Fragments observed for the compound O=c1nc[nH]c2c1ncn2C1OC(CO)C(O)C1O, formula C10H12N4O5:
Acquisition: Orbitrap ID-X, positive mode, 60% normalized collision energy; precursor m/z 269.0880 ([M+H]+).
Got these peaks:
strong (>30%): 137.046 [C5H5N4O+]
medium (5-30%): 94.040 110.035 119.035 [C5H3N4+]
weak (<5%): 55.029 82.040
